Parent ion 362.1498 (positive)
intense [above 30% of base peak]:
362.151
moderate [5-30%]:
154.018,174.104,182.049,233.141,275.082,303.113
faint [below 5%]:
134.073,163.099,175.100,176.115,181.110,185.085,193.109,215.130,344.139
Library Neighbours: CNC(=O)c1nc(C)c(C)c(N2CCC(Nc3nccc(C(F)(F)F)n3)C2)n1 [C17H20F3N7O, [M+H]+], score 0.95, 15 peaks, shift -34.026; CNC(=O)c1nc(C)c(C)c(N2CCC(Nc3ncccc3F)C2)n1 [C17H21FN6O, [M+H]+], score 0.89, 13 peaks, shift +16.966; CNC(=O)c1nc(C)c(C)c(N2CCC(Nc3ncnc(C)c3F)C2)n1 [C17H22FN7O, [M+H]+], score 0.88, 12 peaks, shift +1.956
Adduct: [M+H]+
Formula: C16H20ClN7O
Fragments: 303.113 C14H16ClN6+, 275.082 C12H12ClN6+, 233.141 C12H17N4O+, 182.049 C8H9ClN3+, 154.018 C6H5ClN3+
Smiles: CNC(=O)c1nc(C)c(C)c(N2CCC(Nc3ncc(Cl)cn3)C2)n1
Instrument: Bruker timsTOF Pro 2
Collision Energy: stepped 20/40/60 eV
Ccs: 190.3
